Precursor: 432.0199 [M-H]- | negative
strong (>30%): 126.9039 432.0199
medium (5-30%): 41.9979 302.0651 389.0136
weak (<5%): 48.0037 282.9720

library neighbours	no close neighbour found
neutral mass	433.0287
formula	C18H16IN3O2
precursor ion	C18H15IN3O2-
diagnostic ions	126.9039 = iodide; 41.9979 = cyanate
name	6-iodo-4-(3-methoxyphenylamino)-8-methylquinoline-3-carboxamide
smiles	COc1cccc(Nc2c(C(N)=O)cnc3c(C)cc(I)cc23)c1
instrument	Orbitrap ID-X
collision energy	NCE 20%
